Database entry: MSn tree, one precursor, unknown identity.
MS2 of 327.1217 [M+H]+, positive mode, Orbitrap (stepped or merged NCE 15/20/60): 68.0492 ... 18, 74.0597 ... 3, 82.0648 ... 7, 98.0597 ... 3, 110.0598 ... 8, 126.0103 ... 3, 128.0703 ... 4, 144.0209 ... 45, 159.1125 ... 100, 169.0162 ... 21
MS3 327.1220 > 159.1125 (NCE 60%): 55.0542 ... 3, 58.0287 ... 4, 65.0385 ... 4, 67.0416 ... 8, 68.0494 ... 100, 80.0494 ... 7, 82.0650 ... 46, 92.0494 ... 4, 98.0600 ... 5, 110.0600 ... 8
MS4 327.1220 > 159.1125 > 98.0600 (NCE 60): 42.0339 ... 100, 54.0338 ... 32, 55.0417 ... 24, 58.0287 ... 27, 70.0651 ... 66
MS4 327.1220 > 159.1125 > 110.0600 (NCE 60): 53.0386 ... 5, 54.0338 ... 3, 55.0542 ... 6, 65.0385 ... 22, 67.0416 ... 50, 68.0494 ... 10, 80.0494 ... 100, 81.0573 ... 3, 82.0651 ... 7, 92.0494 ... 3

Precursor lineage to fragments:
C14H20ClN4O3+ -(C7H5ClN2O)-> C7H15N2O2+ -(C2H7NO)-> C5H8NO+
C14H20ClN4O3+ -(C7H5ClN2O)-> C7H15N2O2+ -(CH7NO)-> C6H8NO+
Question: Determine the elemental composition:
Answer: C14H19ClN4O3
Question: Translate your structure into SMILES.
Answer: c1ccc(Cl)c(CNC(=O)N2CC(O)C(CC(=O)NC)C2)n1
Question: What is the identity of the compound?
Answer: rac-(3R,4S)-N-[(3-chloropyridin-2-yl)methyl]-3-hydroxy-4-[(methylcarbamoyl)methyl]pyrrolidine-1-carboxamide
